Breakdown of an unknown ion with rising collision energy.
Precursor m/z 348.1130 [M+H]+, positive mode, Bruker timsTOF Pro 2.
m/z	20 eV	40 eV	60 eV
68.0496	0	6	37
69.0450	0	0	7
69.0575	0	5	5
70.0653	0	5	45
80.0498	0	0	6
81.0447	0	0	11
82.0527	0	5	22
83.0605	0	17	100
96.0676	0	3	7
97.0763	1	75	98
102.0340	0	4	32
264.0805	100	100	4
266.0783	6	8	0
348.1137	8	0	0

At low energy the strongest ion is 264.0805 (C12H14N3O2S+), but at high energy 83.0605 (C4H7N2+) outgrows it.
Assigned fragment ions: 264.0805 C12H14N3O2S+, 102.0340 C7H4N+, 97.0763 C5H9N2+, 83.0605 C4H7N2+, 82.0527 C4H6N2+, 81.0447 C4H5N2+, 70.0653 C4H8N+, 68.0496 C4H6N+. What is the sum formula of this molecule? C15H17N5O3S. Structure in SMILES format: Cc1nc(CN2CCN(S(=O)(=O)c3ccc(C#N)cc3)CC2)no1.
